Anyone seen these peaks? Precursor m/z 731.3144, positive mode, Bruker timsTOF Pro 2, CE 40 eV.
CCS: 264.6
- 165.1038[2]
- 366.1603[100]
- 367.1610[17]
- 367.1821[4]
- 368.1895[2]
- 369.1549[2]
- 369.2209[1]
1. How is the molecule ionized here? [2M+H]+
2. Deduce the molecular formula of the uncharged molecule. C16H23N5O3S
3. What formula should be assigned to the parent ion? C32H47N10O6S2+
4. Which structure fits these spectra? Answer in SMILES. C1(CNS(=O)(=O)c2ccc(OCc3ncnn3C)cc2)CCCNC1
